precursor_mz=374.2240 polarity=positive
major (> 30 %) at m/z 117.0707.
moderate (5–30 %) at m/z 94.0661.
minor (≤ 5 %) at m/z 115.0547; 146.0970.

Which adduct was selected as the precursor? [M+H]+. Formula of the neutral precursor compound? C24H27N3O. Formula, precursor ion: C24H28N3O+. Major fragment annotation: 117.0707 C9H9+, 94.0661 C6H8N+. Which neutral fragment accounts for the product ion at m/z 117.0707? C15H19N3O. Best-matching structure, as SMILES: Cc1ccc(CN(C(=O)NCc2cccn2C)C2CCc3ccccc32)cc1. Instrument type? Bruker timsTOF Pro 2. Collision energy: 20 eV.
